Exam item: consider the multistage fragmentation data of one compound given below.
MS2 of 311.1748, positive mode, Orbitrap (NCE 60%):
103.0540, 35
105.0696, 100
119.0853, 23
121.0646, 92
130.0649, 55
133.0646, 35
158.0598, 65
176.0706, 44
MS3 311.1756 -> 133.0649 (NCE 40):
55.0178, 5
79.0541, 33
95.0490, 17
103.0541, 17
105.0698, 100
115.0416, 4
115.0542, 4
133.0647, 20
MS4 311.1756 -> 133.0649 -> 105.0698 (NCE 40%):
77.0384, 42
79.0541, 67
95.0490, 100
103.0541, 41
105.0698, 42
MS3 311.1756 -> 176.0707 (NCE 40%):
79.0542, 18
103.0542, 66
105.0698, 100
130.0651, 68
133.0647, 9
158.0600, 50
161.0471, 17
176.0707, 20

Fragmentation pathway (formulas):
C19H23N2O2+ -(C10H14N2O)-> C9H9O+ -(CO)-> C8H9+
C19H23N2O2+ -(C9H13N)-> C10H10NO2+
ADDUCT: [M+H]+
FORMULA: C19H22N2O2
SMILES: Cc1cccc(CCNC(=O)N2CCc3ccc(O)cc3C2)c1
